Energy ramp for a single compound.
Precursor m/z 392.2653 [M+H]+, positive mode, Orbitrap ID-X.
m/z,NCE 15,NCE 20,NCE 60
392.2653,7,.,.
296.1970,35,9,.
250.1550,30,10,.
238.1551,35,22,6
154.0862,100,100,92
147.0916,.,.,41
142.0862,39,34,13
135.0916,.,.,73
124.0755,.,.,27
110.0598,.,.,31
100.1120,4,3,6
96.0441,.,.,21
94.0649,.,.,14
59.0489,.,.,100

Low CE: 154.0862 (C8H12NO2+) most intense. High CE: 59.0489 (C3H7O+) most intense.
FRAGMENTS: 296.1970 C15H26N3O3+; 250.1550 C13H20N3O2+; 238.1551 C12H20N3O2+; 154.0862 C8H12NO2+; 147.0916 C9H11N2+; 142.0862 C7H12NO2+; 135.0916 C8H11N2+; 124.0755 C7H10NO+
FORMULA: C20H33N5O3
SMILES: C(=O)(NCC1CC(=O)N(CCOC)C1c1cnn(C)c1C)N1CC(C)(CC)C1
